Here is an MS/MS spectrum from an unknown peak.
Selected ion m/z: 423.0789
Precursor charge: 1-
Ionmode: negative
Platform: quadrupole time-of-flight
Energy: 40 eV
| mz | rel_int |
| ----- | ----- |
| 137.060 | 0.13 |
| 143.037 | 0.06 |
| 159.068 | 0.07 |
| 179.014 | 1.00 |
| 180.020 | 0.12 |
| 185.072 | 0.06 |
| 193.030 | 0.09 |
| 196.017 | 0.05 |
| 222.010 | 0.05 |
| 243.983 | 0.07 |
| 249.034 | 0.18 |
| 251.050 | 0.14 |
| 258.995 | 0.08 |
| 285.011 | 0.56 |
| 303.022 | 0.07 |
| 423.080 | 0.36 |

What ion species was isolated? [M-H]-. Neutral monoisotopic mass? 424.0860. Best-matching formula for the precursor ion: C19H20ClN2O5S-. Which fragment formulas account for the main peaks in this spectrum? 258.995 C9H8ClN2O3S-; 251.050 C11H11N2O3S-; 137.060 C8H9O2-. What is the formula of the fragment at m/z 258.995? C9H8ClN2O3S-. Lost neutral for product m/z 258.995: C10H12O2. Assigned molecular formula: C19H21ClN2O5S. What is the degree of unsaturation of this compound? 10. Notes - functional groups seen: lactam; sulfonamide; benzene ring; morpholine; furan; aryl chloride. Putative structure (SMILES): CCc1ccc(C2COCCN2S(=O)(=O)c2cc3c(cc2Cl)CCC(=O)N3)o1.
